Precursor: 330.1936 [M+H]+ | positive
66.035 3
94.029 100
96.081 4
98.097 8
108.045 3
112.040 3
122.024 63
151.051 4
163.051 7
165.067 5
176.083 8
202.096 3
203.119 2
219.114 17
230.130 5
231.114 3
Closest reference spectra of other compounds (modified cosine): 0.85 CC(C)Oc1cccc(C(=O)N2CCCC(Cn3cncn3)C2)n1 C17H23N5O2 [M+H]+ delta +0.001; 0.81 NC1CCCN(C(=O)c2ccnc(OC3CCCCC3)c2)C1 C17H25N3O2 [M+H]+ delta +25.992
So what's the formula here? C17H23N5O2
Compound: 2-(propan-2-yloxy)-6-{3-[(1H-1,2,3-triazol-1-yl)methyl]piperidine-1-carbonyl}pyridine
Structure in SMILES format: CC(C)Oc1cccc(C(=O)N2CCCC(Cn3ccnn3)C2)n1
Instrument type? Bruker timsTOF Pro 2
CE: 40 eV
